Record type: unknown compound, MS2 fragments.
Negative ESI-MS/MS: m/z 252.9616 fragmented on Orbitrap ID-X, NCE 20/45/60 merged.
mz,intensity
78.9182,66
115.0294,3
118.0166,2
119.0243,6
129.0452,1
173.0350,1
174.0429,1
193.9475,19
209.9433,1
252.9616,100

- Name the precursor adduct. [M-H]-
- What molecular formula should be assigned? C9H7BrN2O2
- What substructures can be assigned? ester; methoxy; benzene ring; pyrazole; aryl bromide
- Putative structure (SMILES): COC(=O)c1cc(Br)c2cn[nH]c2c1
